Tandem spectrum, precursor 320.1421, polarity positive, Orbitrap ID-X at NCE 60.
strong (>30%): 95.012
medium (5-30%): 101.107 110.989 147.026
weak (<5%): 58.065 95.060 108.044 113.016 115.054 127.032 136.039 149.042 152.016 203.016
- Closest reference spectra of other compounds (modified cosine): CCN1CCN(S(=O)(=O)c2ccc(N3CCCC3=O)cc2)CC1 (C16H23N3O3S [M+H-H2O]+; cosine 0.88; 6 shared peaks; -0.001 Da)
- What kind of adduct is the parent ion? [M+H]+
- What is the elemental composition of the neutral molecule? C16H21N3O2S
- Formula, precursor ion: C16H22N3O2S+
- Key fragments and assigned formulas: 152.016 C7H6NOS+; 147.026 C9H7S+; 101.107 C5H13N2+; 95.012 C5H3O2+
- Neutral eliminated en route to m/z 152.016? C9H16N2O
- Translate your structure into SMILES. CN1CCN(C(CNC(=O)c2ccco2)c2ccsc2)CC1
